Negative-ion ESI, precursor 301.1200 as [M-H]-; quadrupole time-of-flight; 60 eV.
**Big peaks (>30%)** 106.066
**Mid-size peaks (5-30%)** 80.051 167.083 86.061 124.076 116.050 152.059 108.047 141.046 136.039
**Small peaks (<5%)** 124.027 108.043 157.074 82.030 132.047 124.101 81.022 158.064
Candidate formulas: C16H18N2O4 (+2.1 ppm), C12H25F2O2PS (-2.7 ppm), C15H23ClO4 (-4.0 ppm), C8H23ClN6O2S (-6.3 ppm), C11H16F2N6O2 (-9.9 ppm); 41 CHNOPSFCl formulas within 10 ppm
What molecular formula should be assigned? C16H18N2O4
Enter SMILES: Cc1ccc(C(=O)O)cc1NC(=O)c1nc(C(C)C)oc1C
